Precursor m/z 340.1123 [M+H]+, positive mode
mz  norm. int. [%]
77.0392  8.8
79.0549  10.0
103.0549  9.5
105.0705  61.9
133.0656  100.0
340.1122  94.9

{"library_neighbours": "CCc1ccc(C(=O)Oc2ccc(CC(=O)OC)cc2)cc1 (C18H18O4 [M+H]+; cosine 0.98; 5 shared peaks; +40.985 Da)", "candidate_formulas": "C18H17N3O2S (+2.6 ppm), C11H21ClF3NO5 (-3.0 ppm), C19H18NO3P (+7.6 ppm); 75 CHNOPSFCl formulas within 10 ppm", "formula": "C18H17N3O2S", "groups": "amide; methoxy; benzene ring", "smiles": "COc1ccc(-c2nsc(NC(=O)c3cc(C)ccc3C)n2)cc1", "instrument": "Bruker timsTOF Pro 2", "collision_energy": "20/40/60 eV combined", "ccs": "182.8"}
